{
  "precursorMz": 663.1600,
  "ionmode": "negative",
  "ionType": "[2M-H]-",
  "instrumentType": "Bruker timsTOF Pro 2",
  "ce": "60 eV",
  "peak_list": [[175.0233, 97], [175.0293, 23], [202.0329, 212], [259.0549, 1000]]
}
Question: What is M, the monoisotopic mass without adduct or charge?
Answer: 332.0831
Question: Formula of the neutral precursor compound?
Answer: C16H16N2O4S
Question: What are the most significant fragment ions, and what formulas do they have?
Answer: 259.0549 C13H11N2O2S-, 202.0329 C11H8NOS-
Question: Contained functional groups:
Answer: carboxylic acid; amide; benzene ring; thiazole
Question: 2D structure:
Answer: CNC(=O)c1cnc(C=Cc2cccc(OCCC(=O)O)c2)s1
